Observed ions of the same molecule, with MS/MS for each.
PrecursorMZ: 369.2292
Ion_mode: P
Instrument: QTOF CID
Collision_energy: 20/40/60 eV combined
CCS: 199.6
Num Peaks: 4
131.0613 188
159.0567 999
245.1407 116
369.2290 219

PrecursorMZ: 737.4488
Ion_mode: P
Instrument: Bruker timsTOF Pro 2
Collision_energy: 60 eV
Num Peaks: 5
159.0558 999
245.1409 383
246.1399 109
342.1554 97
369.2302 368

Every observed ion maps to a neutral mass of 368.2219 from 369.2292 as [M+H]+, 368.2208 from 737.4488 as [2M+H]+.
Assigned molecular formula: C21H28N4O2. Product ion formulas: from the [2M+H]+ precursor, 369.2302 C21H29N4O2+, 245.1409 C13H17N4O+, 159.0558 C9H7N2O+. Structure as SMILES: Cn1cnc2cc(C(=O)N3CCN(C(=O)CC4CCCCC4)CC3)ccc21.
